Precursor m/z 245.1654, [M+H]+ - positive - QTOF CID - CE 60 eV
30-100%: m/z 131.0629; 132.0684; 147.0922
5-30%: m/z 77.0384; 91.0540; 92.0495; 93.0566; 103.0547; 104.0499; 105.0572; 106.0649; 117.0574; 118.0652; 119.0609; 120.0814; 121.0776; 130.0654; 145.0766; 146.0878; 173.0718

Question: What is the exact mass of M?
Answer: 244.1576
Question: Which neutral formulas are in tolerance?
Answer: C15H20N2O (+2.3 ppm), C12H21FN2O2 (-2.4 ppm), C14H25ClO (-5.2 ppm), C8H17FN8 (+8.6 ppm); 6 CHNOPSFCl formulas within 10 ppm
Question: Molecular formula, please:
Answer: C15H20N2O
Question: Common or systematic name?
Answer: 2-cyclopropyl-N-(1,2,3,4-tetrahydroquinolin-6-yl)propanamide
Question: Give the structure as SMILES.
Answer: CC(C(=O)Nc1ccc2c(c1)CCCN2)C1CC1
